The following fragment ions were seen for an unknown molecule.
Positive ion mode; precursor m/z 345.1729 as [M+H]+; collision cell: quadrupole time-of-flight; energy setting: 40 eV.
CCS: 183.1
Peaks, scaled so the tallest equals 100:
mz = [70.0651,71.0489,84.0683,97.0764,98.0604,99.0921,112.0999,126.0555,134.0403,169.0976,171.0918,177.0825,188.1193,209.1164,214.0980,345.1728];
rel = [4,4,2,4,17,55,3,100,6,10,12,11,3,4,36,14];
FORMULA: C18H21FN4O2
GROUPS: imide; tertiary amine; nitrile; benzene ring; piperazine; aryl fluoride
SMILES: N#Cc1ccc(F)cc1CN1CCN(CCN2C(=O)CCC2=O)CC1
